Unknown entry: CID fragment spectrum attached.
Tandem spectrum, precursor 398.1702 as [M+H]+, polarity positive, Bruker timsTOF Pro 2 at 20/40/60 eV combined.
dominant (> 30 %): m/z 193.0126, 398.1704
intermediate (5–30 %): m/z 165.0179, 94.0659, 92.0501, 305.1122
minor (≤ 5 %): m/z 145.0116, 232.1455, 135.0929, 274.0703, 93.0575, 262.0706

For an [M+H]+ ion, the uncharged species has mass 398.1702 - 1.0073 = 397.1629 Da.
Mass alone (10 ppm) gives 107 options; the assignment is C22H24FN3OS, error +1.3 ppm, RDBE 12.
Fragment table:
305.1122 C16H18FN2OS+, loss of C6H7N
232.1455 C13H18N3O+, loss of C9H7FS
193.0126 C10H6FOS+, loss of C12H19N3
165.0179 C9H6FS+, loss of C13H19N3O
Candidate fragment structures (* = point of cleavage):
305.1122 *N(C)CC1CCN(C(=O)c2sc3cccc(F)c3c2C)C1
232.1455 *C(=O)N1CCC(CN(C)Cc2cccnc2)C1
193.0126 *C(=O)c1sc2cccc(F)c2c1C
165.0179 *c1sc2cccc(F)c2c1C
Annotation: Cc1c(C(=O)N2CCC(CN(C)Cc3cccnc3)C2)sc2cccc(F)c12, C22H24FN3OS
